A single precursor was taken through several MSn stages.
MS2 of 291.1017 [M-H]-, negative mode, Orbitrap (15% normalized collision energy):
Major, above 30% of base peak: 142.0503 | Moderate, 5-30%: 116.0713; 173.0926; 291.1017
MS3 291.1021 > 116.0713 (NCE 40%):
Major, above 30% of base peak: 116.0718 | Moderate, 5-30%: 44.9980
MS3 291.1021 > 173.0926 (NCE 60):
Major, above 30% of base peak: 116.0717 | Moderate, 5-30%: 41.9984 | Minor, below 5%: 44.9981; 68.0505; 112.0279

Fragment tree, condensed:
C11H19N2O5S- -(C6H9NO3S)-> C5H10NO2-
C11H19N2O5S- -(C4H6O2S)-> C7H13N2O3-
1. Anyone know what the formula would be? C11H20N2O5S
2. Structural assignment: CC(C)C(NC(=O)N(C)C1CCS(=O)(=O)C1)C(=O)O
